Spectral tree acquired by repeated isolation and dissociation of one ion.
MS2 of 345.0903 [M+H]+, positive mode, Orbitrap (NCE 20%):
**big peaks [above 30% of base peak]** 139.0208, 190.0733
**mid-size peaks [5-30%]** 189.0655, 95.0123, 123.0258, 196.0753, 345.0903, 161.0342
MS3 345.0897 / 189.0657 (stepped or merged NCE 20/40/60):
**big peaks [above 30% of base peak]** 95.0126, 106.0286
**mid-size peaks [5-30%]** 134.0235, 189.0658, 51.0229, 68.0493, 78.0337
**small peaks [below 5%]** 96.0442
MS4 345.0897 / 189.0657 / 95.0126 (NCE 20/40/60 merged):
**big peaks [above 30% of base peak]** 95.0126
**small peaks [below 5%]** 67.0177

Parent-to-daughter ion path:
C17H17N2O4S+, minus C7H8O2S gives C10H9N2O2+
FORMULA: C17H16N2O4S
SMILES: c1cc(C)ccc1S(=O)(=O)c1nc(-c2ccco2)oc1NC1CC1
